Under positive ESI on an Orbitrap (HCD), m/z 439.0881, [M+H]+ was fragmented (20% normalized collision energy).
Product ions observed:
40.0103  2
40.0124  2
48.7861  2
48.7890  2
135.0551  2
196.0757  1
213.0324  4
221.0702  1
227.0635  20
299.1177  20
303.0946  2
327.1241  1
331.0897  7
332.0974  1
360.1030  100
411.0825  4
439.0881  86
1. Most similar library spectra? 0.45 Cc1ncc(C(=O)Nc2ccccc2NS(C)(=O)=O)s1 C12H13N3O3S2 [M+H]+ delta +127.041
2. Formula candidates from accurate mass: C9H20Cl2F4N6O5 (0.0 ppm), C11H19ClF4N8S2 (+2.2 ppm), C21H18N4O3S2 (-2.8 ppm), C15H16FN8O3PS (+4.7 ppm); 168 CHNOPSFCl formulas within 5 ppm
3. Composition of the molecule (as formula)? C21H18N4O3S2
4. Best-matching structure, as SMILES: CS(=O)(=O)N1N=C(c2ccco2)CC1c1cn(-c2ccccc2)nc1-c1cccs1
